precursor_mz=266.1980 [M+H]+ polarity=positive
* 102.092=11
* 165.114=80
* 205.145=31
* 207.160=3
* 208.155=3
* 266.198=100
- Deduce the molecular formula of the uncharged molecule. C13H23N5O
- Which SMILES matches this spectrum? Cc1nnc(N2CC(C)N(CCO)C(C)C2)nc1C
- Name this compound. 2-[(2R,6S)-4-(5,6-dimethyl-1,2,4-triazin-3-yl)-2,6-dimethylpiperazin-1-yl]ethan-1-ol
- Which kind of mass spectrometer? Bruker timsTOF Pro 2
- Energy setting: 20 eV
- CCS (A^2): 165.5
